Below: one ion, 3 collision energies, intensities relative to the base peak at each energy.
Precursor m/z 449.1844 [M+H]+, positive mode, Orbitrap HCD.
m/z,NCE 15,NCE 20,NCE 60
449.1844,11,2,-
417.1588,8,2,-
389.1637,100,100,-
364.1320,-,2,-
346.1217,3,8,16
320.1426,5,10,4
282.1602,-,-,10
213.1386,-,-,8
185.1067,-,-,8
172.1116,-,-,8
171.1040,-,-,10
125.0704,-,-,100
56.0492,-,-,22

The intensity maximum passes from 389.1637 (C19H25N4O3S+) at low energy to 125.0704 (C6H9N2O+) at high energy.
Fragments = 389.1637 C19H25N4O3S+; 346.1217 C17H20N3O3S+; 282.1602 C17H20N3O+; 125.0704 C6H9N2O+; 56.0492 C3H6N+
Formula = C21H28N4O5S
Smiles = COC(=O)C(C)NC(=O)N1CCCN(C2=NS(=O)(=O)C(c3ccc(C)cc3)=C2C)CC1
Name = METHYL N-({4-[4-METHYL-5-(4-METHYLPHENYL)-1,1-DIOXIDO-3-ISOTHIAZOLYL]-1,4-DIAZEPAN-1-YL}CARBONYL)ALANINATE
